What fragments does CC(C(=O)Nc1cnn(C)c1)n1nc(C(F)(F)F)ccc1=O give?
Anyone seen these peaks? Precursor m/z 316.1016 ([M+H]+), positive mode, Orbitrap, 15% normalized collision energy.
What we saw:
98.0711 : 28, 165.0270 : 3, 191.0427 : 28, 219.0377 : 100, 316.1019 : 9
